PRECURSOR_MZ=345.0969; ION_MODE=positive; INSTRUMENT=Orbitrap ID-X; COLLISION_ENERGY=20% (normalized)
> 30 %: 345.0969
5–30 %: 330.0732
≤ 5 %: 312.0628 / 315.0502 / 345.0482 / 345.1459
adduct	[M+H]+
formula	C18H16O7
precursor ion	C18H17O7+
np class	Shikimates and Phenylpropanoids / Flavonoids
smiles	COc1ccc(-c2cc(=O)c3c(O)c(OC)c(O)c(OC)c3o2)cc1
name	Nevadensin
reported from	Mentha x piperita, Limnophila geoffrayi, among others
